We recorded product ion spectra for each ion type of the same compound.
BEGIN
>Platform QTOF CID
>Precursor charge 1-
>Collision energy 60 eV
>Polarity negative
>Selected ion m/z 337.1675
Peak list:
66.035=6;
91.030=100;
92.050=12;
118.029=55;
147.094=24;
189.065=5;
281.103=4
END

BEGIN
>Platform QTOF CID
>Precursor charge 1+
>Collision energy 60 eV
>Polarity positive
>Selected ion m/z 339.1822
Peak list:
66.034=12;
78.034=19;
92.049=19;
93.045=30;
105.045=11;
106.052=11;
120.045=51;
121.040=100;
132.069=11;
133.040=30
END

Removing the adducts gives 338.1748 from 337.1675 as [M-H]-, 338.1749 from 339.1822 as [M+H]+.
{"formula": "C19H22N4O2", "fragments": "from the [M-H]- precursor, 189.065 C10H9N2O2-; 147.094 C9H11N2-; 118.029 C7H4NO-; 92.050 C6H6N-; 91.030 C5H3N2-", "smiles": "C(Nc1ccc(C(=O)Nc2ccc(C(=O)NCC)cc2)cn1)C1CC1"}
